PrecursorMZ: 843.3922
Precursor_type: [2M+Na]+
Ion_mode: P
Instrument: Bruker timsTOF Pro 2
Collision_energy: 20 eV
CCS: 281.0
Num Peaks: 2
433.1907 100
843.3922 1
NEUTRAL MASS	410.2006
FORMULA	C24H27FN2O3
